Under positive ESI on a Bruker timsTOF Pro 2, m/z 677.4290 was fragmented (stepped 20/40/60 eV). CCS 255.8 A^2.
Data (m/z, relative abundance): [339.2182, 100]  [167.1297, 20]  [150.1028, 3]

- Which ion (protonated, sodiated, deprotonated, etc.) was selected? [2M+H]+
- what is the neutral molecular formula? C20H26N4O
- Putative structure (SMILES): O=C(Cc1ccc2c(c1)CCCC2)NCc1nnc2n1CCCCC2
